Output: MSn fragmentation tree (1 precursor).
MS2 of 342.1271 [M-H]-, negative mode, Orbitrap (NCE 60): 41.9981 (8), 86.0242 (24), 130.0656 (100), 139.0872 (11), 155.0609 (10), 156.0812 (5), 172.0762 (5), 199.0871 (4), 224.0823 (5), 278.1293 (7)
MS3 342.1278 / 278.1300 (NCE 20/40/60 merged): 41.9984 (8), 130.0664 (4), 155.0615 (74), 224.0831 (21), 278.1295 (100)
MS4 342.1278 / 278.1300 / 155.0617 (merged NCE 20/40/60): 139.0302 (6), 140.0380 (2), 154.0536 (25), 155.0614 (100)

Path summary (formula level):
C18H20N3O2S-, minus CH4OS gives C17H16N3O-, minus C7H9NO gives C10H7N2-
Determine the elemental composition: C18H21N3O2S. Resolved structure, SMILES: Cc1cccc2cc(C(=O)N3CSCC3C(=O)NCC3CC3)[nH]c12.
